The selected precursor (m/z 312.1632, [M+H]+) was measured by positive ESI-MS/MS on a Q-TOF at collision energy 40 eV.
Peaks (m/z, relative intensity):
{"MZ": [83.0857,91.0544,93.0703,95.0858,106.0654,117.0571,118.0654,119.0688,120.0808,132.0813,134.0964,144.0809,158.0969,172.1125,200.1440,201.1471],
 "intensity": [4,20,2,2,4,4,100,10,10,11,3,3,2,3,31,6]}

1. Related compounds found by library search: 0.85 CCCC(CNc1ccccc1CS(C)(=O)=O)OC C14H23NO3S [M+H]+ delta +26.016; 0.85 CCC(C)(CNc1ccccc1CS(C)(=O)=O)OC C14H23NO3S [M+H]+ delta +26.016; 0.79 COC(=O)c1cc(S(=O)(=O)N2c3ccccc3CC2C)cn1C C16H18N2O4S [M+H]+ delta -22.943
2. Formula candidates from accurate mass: C16H25NO3S (+1.3 ppm), C13H23F2NO5 (+4.8 ppm), C12H24F2N3O2P (-4.8 ppm), C16H22FNO4 (+8.5 ppm), C13H27Cl2N3O (+9.0 ppm); 25 CHNOPSFCl formulas within 10 ppm
3. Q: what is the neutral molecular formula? C16H25NO3S
4. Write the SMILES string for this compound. COC(CNc1ccccc1CS(C)(=O)=O)C1CCCC1
